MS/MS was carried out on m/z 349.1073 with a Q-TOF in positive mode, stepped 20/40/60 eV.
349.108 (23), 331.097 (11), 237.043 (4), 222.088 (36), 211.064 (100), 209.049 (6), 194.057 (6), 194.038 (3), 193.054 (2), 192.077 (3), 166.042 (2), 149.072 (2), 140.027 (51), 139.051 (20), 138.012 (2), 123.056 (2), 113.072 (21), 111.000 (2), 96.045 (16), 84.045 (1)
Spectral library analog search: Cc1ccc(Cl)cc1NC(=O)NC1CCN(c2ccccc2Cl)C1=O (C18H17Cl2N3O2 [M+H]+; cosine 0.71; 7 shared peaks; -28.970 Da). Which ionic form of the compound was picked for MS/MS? [M+H]+. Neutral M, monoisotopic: 348.0989. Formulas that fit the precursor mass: C12H18F2N6S2 (-0.6 ppm), C14H22ClN2O4P (-1.6 ppm), C16H17ClN4O3 (+3.2 ppm), C22H17FOS (+4.6 ppm), C16H20Cl2F2N2 (+8.2 ppm); 110 CHNOPSFCl formulas within 10 ppm. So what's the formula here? C16H17ClN4O3. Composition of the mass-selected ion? C16H18ClN4O3+. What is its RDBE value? 10. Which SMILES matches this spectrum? Cc1cc(CNC(=O)NC2CCN(c3cccc(Cl)c3)C2=O)no1.
